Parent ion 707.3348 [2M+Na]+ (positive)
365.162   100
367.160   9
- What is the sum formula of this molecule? C15H26N4O3S
- Instrument: Bruker timsTOF Pro 2
- Collision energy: stepped 20/40/60 eV
- Collision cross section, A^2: 268.4
